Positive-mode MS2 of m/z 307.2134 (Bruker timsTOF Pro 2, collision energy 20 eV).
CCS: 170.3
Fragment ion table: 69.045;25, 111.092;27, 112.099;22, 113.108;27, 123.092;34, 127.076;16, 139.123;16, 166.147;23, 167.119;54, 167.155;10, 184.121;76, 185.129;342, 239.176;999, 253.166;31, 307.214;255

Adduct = [M+H]+
Neutral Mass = 306.2056
Precursor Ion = C16H27N4O2+
Fragments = 239.176 C13H23N2O2+, 185.129 C9H17N2O2+, 184.121 C9H16N2O2+, 167.119 C9H15N2O+, 123.092 C7H11N2+
Formula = C16H26N4O2
Smiles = CCN1CCN(C(=O)C(C)OCC2CC2)CC1c1ncc[nH]1
